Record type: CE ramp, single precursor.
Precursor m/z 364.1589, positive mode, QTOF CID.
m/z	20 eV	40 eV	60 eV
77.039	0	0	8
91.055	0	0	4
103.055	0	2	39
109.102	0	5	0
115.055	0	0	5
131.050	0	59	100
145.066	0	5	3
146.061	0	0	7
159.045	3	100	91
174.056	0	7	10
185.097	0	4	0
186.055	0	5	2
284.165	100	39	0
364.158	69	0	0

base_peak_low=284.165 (C18H22NO2+); base_peak_high=131.050 (C9H7O+)
Precursor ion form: [M+H]+
Molecular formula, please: C19H25NO4S
Best-matching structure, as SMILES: CC1CCCC(C)N(C(=O)c2oc3ccccc3c2CS(C)(=O)=O)C1
